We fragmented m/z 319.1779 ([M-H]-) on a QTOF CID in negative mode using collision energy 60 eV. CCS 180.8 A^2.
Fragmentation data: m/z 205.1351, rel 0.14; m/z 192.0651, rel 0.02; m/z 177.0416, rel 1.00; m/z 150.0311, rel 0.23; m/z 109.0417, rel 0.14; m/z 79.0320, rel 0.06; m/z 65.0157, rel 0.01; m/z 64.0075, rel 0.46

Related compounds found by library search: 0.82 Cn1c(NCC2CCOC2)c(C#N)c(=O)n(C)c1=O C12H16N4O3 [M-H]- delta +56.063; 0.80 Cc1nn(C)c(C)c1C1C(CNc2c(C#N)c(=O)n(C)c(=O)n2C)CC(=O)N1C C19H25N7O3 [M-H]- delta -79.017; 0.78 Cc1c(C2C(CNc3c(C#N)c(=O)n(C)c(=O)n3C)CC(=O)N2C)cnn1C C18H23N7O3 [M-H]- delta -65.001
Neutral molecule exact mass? 320.1848
Q: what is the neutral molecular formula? C16H24N4O3
Formula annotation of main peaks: 177.0416 C7H5N4O2-, 150.0311 C6H4N3O2-, 109.0417 C5H5N2O-
Molecular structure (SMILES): Cn1c(NCC2CCOC2C(C)(C)C)c(C#N)c(=O)n(C)c1=O
